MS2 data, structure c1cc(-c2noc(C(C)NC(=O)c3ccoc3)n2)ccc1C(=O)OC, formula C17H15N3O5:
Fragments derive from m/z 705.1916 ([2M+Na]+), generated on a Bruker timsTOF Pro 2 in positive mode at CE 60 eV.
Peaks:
Big peaks [> 30 %] at m/z 95.013 [C5H3O2+].
Mid-size peaks [5–30 %] at m/z 138.055 [C7H8NO2+] / 140.071 [C7H10NO2+] / 184.074.
